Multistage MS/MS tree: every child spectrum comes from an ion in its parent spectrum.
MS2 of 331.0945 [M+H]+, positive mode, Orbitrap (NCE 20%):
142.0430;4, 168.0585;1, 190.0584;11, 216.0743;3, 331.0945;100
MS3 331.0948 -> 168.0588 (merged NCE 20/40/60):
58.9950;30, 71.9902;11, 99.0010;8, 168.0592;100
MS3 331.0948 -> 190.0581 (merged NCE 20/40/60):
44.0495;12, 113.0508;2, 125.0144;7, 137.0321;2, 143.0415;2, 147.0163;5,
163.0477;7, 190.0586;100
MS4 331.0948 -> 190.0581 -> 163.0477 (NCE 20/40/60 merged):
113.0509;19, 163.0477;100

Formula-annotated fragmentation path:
C12H14F3N6S+ -(C5H4F3N3)-> C7H10N3S+
C12H14F3N6S+ -(C5H7N3S)-> C7H7F3N3+ -(CHN)-> C6H6F3N2+
Question: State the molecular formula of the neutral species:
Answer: C12H13F3N6S
Question: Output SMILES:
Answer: Cc1nnc(N2CCN(c3cc(C(F)(F)F)ncn3)CC2)s1
